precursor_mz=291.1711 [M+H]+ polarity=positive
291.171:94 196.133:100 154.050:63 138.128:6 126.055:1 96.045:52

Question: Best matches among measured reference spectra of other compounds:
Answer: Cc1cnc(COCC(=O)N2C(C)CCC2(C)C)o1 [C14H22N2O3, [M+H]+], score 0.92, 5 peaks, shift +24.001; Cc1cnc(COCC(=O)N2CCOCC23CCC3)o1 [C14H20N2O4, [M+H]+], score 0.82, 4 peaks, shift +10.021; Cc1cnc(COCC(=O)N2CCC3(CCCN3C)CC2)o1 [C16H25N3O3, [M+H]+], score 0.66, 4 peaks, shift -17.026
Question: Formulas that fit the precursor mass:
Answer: C16H22N2O3 (+2.7 ppm), C14H27O4P (-3.0 ppm), C11H23ClN6O (+5.6 ppm), C10H23N6O2P (+6.2 ppm), C16H22F4 (-6.7 ppm); 15 CHNOPSFCl formulas within 10 ppm
Question: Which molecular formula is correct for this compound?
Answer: C16H22N2O3
Question: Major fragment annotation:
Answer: 196.133 C11H18NO2+; 154.050 C7H8NO3+; 96.045 C5H6NO+
Question: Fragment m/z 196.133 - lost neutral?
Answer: C5H5NO
Question: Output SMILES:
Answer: Cc1cnc(COCC(=O)N2CC3C4CCC(C4)C3C2)o1
Question: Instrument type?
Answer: Bruker timsTOF Pro 2
Question: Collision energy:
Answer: 20 eV
